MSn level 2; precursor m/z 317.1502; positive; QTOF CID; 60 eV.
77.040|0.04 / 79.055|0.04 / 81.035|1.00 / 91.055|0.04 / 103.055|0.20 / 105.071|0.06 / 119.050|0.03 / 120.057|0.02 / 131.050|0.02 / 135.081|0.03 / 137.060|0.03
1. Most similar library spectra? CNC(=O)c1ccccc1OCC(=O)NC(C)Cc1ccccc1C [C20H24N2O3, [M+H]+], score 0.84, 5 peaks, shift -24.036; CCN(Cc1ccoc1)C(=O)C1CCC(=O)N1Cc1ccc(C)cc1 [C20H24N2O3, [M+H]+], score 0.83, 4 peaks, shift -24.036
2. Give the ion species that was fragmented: [M+H]+
3. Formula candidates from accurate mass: C12H23F3N2O2S (-1.0 ppm), C17H20N2O4 (+1.9 ppm), C18H16N6 (-2.3 ppm), C11H21N6O3P (+5.2 ppm), C17H20F4O (-6.7 ppm); 46 CHNOPSFCl formulas within 10 ppm
4. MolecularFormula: C17H20N2O4
5. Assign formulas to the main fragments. 105.071 C8H9+; 103.055 C8H7+; 81.035 C5H5O+; 79.055 C6H7+; 77.040 C6H5+
6. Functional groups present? methoxy; urea; benzene ring; furan
7. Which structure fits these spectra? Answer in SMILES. COc1cccc2c1OCC(NC(=O)N(C)Cc1ccco1)C2
